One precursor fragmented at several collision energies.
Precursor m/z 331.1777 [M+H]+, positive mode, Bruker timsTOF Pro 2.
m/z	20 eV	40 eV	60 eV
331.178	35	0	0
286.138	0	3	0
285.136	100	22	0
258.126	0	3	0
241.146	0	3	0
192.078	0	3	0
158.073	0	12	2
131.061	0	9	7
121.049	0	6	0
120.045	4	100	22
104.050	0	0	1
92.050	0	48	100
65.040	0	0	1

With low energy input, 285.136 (C15H17N4O2+) is the prominent product ion; with high energy input, 92.050 (C6H6N+) is.
Question: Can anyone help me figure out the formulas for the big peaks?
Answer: 285.136 C15H17N4O2+, 158.073 C9H8N3+, 120.045 C7H6NO+, 92.050 C6H6N+
Question: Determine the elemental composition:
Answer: C17H22N4O3
Question: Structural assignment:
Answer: CCCCc1nc(NC(=O)c2cncc(C)c2)c(C(=O)OCC)[nH]1
